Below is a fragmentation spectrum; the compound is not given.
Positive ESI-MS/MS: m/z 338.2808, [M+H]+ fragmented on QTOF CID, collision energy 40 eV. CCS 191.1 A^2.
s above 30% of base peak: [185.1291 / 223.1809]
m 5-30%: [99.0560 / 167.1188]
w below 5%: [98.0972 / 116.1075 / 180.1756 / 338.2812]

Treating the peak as [M+H]+ leaves a neutral of 338.2808 - 1.0073 = 337.2735 Da.
Q: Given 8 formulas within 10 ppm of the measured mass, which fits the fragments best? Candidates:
C12H35N9S -0.3 ppm, 41%
C19H35N3O2 +1.8 ppm, 100%
C12H32FN9O +6.3 ppm, 85%
C15H31N9 +9.7 ppm, 51%
Best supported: C19H35N3O2, mass error +1.8 ppm, RDBE 4.
Assign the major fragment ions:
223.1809 C13H23N2O+, loss of C6H13NO
185.1291 C9H17N2O2+, loss of C10H19N
180.1756 C12H22N+, loss of C7H14N2O2
167.1188 C9H15N2O+, loss of C10H21NO
99.0560 C4H7N2O+, loss of C15H29NO
This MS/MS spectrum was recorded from CC1(O)CCN(C(=O)NCCN2CCC3(CCCCC3)CC2)CC1, which has the formula C19H35N3O2.
